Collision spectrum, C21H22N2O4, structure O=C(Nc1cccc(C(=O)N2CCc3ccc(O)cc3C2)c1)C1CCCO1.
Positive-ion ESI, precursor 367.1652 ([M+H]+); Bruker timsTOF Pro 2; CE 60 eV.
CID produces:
**MAJOR (over 30%)** 71.0495 [C4H7O+], 92.0501 [C6H6N+], 120.0451 [C7H6NO+], 158.0608 [C10H8NO+]
**MODERATE (5 to 30%)** 105.0709 [C8H9+], 130.0658 [C9H8N+], 146.0245 [C8H4NO2+], 190.0869 [C11H12NO2+]
